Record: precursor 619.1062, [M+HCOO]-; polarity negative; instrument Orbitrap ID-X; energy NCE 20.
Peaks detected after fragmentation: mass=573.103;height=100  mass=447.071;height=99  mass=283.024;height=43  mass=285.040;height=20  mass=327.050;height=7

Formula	C30H22O12
Fragments	573.103 C30H21O12-; 447.071 C24H15O9-; 327.050 C17H11O7-; 285.040 C15H9O6-; 283.024 C15H7O6-
Neutral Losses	CH2O2 (formic acid from the adduct) to 573.103
Rdbe	20
Class	Phenylpropanoids and polyketides / 2-arylbenzofuran flavonoids
Smiles	O=C1Oc2cc(O)c3c(c2C12c1c(O)cc(O)cc1OC2c1ccc(O)c(O)c1)OC(c1ccc(O)c(O)c1)C(O)C3
